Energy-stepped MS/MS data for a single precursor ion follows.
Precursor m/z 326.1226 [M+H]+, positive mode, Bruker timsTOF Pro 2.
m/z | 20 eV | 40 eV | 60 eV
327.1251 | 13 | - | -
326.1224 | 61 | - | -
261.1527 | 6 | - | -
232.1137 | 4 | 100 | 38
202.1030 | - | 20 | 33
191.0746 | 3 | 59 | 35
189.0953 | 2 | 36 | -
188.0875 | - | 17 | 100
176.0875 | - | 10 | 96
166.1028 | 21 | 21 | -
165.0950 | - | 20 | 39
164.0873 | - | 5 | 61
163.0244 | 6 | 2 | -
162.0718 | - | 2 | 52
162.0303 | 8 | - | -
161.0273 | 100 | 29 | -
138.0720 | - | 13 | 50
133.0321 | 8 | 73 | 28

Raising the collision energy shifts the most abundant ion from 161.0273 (C6H9O3S+) to 188.0875 (C12H11FN+).
{"formula": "C16H20FNO3S", "smiles": "Cc1ccc(F)c2c1N(C(=O)CC1CCS(=O)(=O)C1)CCC2"}
